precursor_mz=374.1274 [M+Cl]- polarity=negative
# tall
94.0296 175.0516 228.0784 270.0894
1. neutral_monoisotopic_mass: 339.1583
2. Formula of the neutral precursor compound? C19H21N3O3
3. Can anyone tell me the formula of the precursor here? C19H21ClN3O3-
4. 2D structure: CC(=O)Nc1cccc(NC(=O)c2ccnc(OC3CCCC3)c2)c1
5. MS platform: Orbitrap ID-X
6. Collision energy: 60% (normalized)
